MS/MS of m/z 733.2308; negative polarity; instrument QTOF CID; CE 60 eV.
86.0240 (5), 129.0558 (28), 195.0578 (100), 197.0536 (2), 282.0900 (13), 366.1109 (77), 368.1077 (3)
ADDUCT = [2M-H]-
FORMULA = C18H22ClNO5
FRAGMENTS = 366.1109 C18H21ClNO5-, 282.0900 C14H17ClNO3-, 195.0578 C11H12ClO-, 129.0558 C6H9O3-, 86.0240 C3H4NO2-
GROUPS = carboxylic acid; amide; benzene ring; morpholine; aryl chloride
SMILES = O=C(O)CC1CN(C(=O)C2(c3cccc(Cl)c3)CCOCC2)CCO1
NAME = 2-{4-[4-(3-chlorophenyl)oxane-4-carbonyl]morpholin-2-yl}acetic acid
